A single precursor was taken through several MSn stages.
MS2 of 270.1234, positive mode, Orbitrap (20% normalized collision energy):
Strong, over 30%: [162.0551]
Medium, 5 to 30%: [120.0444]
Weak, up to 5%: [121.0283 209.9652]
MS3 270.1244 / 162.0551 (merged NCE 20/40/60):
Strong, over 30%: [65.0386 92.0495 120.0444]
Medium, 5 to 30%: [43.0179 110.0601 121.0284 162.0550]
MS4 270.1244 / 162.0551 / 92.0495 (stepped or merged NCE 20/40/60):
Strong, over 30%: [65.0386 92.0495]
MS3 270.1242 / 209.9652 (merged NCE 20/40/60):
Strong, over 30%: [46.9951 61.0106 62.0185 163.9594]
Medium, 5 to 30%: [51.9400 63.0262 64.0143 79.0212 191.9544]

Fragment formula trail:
C15H16N3O2+, minus C6H8N2 gives C9H8NO2+, minus C3H2O2 gives C6H6N+
Q: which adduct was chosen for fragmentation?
[M+H]+
Composition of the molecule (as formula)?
C15H15N3O2
Structure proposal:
CC(=O)Nc1ccc(C(=O)Nc2ccccc2N)cc1
What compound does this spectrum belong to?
Tacedinaline
